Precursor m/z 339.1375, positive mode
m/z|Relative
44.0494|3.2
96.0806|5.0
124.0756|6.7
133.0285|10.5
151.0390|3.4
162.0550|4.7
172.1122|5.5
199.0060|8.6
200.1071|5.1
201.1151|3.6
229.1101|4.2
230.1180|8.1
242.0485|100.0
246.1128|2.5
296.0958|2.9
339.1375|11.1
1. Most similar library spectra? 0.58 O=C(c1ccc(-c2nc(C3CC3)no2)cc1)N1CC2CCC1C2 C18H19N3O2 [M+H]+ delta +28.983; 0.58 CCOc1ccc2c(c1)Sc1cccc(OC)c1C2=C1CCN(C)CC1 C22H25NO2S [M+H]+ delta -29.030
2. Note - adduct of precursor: [M+H]+
3. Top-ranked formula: C16H22N2O4S
4. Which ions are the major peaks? 242.0485 C10H12NO4S+, 230.1180 C14H16NO2+, 200.1071 C13H14NO+, 199.0060 C8H7O4S+, 172.1122 C12H14N+, 133.0285 C8H5O2+, 124.0756 C7H10NO+, 96.0806 C6H10N+
5. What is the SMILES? O=S(=O)(c1cc(C(=O)N2CCC(=C)CC2)ccc1OC)N(C)C
6. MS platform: Orbitrap ID-X
7. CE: NCE 30%
